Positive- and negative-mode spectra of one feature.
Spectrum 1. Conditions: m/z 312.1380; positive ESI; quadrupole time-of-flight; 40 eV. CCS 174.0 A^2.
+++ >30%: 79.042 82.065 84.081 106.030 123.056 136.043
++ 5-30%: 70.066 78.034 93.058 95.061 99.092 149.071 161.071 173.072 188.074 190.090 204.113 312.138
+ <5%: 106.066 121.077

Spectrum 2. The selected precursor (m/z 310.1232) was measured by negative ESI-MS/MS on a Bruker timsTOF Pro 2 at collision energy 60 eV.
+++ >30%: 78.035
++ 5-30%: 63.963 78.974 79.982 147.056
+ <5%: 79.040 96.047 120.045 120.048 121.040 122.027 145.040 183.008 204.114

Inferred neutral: 311.1307 from 312.1380 as [M+H]+, 311.1305 from 310.1232 as [M-H]-
State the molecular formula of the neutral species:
C14H21N3O3S
Major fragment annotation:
from the [M-H]- precursor, 147.056 C8H7N2O-; 79.982 H2NO2S-; 78.974 HNO2S-; 78.035 C5H4N-; 63.963 O2S-
Any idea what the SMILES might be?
CCCS(=O)(=O)N1CCC(NC(=O)c2ccncc2)CC1
Compound:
N-[1-(propane-1-sulfonyl)piperidin-4-yl]pyridine-4-carboxamide
